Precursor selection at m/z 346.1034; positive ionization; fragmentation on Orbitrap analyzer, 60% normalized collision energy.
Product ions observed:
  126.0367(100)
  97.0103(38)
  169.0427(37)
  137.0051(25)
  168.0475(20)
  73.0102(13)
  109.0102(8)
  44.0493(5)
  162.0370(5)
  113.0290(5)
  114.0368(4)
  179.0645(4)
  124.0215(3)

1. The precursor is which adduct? [M+H]+
2. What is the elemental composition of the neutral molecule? C17H19N3OS2
3. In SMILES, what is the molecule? Cc1csc(CCNC(=O)CC(c2ccsc2)n2cccc2)n1
4. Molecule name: EiM08-39271
